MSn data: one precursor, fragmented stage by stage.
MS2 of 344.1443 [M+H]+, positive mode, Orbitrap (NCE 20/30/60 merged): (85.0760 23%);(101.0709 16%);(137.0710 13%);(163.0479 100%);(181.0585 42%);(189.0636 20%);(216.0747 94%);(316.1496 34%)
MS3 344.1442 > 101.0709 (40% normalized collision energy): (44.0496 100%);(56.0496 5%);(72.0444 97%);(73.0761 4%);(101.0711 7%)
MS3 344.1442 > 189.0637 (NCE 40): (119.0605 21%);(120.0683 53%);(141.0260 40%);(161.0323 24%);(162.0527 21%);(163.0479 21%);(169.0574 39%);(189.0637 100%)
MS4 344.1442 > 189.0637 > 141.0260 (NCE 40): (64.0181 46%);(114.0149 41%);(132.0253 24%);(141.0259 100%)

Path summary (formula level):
C13H17F3N7O+ -(C9H8F3N5)-> C4H9N2O+
FORMULA	C13H16F3N7O
SMILES	Cn1nc(Cn2cc(CN3CCNC(=O)C3)nn2)cc1C(F)(F)F
